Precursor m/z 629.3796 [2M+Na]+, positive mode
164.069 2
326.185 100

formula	C17H25N3O2
smiles	CCCNC(=O)CCC(=O)N1CCC(c2ccccn2)CC1
name	4-oxo-N-propyl-4-[4-(pyridin-2-yl)piperidin-1-yl]butanamide
instrument	Bruker timsTOF Pro 2
collision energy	60 eV
ccs	252.7
